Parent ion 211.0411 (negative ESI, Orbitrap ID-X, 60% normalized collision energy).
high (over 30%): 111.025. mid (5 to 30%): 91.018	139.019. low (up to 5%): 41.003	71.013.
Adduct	[M-H]-
Formula	C10H9FO4
Groups	carboxylic acid; alcohol; benzene ring; aryl fluoride
Name	6-Fluoro-4-hydroxy-3,4-dihydro-2H-1-benzopyran-2-carboxylic acid
Smiles	O=C(O)C1CC(O)c2cc(F)ccc2O1
